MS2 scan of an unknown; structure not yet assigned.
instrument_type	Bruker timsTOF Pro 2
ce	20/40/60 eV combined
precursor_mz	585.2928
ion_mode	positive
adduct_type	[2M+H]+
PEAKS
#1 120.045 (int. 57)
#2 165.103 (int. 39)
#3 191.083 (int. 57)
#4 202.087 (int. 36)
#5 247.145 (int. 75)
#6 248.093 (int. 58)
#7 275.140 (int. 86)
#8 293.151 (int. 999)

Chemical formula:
C15H20N2O4
Proper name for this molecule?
3-{[4-(dimethylcarbamoyl)phenyl]carbamoyl}-2,2-dimethylpropanoic acid
Can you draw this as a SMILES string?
CN(C)C(=O)c1ccc(NC(=O)CC(C)(C)C(=O)O)cc1
